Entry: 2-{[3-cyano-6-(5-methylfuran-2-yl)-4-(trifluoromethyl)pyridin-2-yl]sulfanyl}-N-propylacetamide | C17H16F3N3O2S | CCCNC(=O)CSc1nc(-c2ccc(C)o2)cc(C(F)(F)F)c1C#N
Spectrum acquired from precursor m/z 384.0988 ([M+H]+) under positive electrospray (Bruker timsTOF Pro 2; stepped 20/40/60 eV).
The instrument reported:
           peak_mz Relative intensity         assignment
          223.0483                  5         C11H6F3N2+
          236.0560                  4
          249.0297                  5        C12H7F2N2S+
          253.0590                  4        C12H8F3N2O+
          263.0433                  3
          269.0358                  9        C12H8F3N2S+
          297.0314                100       C13H8F3N2OS+
          325.0259                 65      C14H8F3N2O2S+
          384.0993                 16     C17H17F3N3O2S+
